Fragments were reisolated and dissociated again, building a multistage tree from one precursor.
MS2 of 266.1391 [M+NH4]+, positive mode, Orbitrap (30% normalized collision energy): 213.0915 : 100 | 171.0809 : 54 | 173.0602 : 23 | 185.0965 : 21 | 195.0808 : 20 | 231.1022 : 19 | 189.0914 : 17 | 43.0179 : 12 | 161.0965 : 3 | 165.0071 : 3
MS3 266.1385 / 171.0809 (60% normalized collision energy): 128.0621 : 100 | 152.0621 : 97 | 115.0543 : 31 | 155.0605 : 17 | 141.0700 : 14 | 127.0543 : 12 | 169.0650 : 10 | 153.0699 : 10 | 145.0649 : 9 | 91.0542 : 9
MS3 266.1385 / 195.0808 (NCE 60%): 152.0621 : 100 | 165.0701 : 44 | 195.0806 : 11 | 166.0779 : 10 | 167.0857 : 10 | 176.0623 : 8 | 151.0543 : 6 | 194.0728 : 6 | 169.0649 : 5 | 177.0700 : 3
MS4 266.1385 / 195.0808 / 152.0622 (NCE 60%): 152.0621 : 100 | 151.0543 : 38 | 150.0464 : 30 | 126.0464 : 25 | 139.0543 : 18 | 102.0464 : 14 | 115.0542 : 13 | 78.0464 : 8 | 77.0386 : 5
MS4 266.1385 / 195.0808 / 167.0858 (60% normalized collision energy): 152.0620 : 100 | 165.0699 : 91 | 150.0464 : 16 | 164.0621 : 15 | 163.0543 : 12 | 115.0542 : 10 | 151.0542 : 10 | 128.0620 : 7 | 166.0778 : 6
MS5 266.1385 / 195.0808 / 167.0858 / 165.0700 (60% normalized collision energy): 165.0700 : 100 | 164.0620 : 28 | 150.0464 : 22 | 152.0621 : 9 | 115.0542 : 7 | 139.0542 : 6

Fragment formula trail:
C14H20NO4+, minus C2H9NO3 gives C12H11O+
C14H20NO4+, minus H9NO3 gives C14H11O+, minus C2H3O gives C12H8+
C14H20NO4+, minus H9NO3 gives C14H11O+, minus CO gives C13H11+, minus H2 gives C13H9+
- Molecular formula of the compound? C14H16O4
- Annotated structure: CC(=O)CCCC1Cc2cccc(O)c2C(=O)O1
- Library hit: 3-(4-Oxopentyl)-8-hydroxy-3,4-dihydro-1H-2-benzopyran-1-one
- The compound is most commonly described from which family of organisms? Trichocomaceae
